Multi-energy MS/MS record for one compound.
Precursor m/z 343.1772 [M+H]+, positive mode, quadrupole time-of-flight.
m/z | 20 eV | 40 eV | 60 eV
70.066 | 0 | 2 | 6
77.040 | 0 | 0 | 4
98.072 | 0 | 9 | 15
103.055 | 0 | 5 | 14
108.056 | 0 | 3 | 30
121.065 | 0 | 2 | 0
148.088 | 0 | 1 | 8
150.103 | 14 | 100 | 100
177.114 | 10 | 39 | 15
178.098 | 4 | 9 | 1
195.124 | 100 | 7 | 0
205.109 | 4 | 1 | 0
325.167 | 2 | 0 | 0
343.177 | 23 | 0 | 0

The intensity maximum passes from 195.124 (C9H15N4O+) at low energy to 150.103 (C8H12N3+) at high energy.
Which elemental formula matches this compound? C18H22N4O3. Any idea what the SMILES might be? c1cccc(CC(O)C(=O)NC2CCCN(c3ccn(C)n3)C2=O)c1.
